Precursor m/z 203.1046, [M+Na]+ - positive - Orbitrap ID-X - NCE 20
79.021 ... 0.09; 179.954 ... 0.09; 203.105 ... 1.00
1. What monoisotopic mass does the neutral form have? 180.1150
2. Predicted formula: C11H16O2
